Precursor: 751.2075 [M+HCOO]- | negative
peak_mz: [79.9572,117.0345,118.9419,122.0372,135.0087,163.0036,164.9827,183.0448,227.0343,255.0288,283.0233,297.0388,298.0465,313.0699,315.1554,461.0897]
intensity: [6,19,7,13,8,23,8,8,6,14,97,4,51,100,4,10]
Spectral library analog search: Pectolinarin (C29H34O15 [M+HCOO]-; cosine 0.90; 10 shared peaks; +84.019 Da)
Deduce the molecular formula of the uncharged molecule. C33H38O17
Which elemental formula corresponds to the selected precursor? C34H39O19-
Unsaturation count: 15
Structure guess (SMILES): COc1ccc(-c2cc(=O)c3c(O)c(OC)c(OC4OC(COC5OC(C)C(O)C(OC(C)=O)C5OC(C)=O)C(O)C(O)C4O)cc3o2)cc1
Proposed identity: Isolinariinn C
Instrument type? Orbitrap ID-X, MSn scans merged into one pseudo-MS2
Collision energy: merged NCE 20/30/40/60
